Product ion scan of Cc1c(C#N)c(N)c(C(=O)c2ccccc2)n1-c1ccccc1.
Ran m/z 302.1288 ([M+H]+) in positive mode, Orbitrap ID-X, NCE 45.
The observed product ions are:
n	mz	Height
1	77.0382	4.8
2	95.0486	9.8
3	105.0330	100.0
4	196.0867	5.5
5	224.0819	36.9
